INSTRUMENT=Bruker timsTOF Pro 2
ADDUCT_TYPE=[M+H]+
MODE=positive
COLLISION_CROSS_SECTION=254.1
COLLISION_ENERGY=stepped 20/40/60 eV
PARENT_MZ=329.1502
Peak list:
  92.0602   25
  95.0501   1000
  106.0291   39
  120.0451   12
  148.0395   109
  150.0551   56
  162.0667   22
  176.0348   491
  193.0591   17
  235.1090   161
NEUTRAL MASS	328.1423
FRAGMENTS	235.1090 C12H15N2O3+, 176.0348 C9H6NO3+, 95.0501 C6H7O+
FORMULA	C18H20N2O4
GROUPS	amide, lactam, benzene ring, furan
SMILES	Cc1ccc(CN(C(=O)c2ccc3c(c2)NC(=O)CO3)C(C)C)o1
NAME	N-[(5-methylfuran-2-yl)methyl]-3-oxo-N-(propan-2-yl)-3,4-dihydro-2H-1,4-benzoxazine-6-carboxamide
